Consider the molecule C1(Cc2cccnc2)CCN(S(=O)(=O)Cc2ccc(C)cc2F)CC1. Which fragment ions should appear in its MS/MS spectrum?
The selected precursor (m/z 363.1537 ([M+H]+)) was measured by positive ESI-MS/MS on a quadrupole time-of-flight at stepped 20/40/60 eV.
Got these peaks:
77.040:43 82.066:50[C5H8N+] 94.066:21 103.055:91 118.066:55 123.062:965[C8H8F+] 132.082:28 175.124:21 223.091:110 299.192:111 363.154:999[C19H24FN2O2S+]
CCS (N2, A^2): 181.2
